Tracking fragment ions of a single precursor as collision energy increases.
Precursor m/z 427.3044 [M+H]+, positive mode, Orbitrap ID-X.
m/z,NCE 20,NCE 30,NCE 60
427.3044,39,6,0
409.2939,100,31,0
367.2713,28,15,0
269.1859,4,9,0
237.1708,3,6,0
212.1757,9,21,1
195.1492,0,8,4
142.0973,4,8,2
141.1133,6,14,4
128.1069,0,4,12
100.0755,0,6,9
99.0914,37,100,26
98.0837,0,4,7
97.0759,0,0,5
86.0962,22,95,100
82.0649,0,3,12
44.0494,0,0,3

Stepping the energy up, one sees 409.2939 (C20H37N6O3+) lose its lead to 86.0962 (C5H12N+).
{"fragments": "409.2939 C20H37N6O3+; 367.2713 C19H35N4O3+; 212.1757 C11H22N3O+; 141.1133 C6H13N4+; 128.1069 C7H14NO+; 99.0914 C5H11N2+; 86.0962 C5H12N+; 82.0649 C5H8N+", "formula": "C20H38N6O4", "class": "Amino acids, peptides, and analogues", "smiles": "O=C(NC(C=O)CCCN=C(N)N)C(CC(C)C)NC(=O)C(CC(C)C)NC(C)=O", "name": "Leupeptin", "main_genus": "Streptomyces"}
